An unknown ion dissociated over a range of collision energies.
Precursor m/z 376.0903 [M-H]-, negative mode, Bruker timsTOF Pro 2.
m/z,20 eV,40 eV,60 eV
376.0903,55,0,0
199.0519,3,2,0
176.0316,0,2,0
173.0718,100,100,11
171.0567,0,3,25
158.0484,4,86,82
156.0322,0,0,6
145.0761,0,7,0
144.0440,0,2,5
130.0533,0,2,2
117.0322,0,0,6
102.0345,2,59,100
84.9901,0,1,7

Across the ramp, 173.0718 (C10H9N2O-) is the base peak at the low end and 102.0345 (C7H4N-) at the high end.
Which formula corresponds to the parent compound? C18H14F3N3O3. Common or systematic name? 2-(3-methyl-4-oxo-3,4-dihydrophthalazin-1-yl)-N-[3-(trifluoromethoxy)phenyl]acetamide. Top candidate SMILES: Cn1nc(CC(=O)Nc2cccc(OC(F)(F)F)c2)c2ccccc2c1=O.
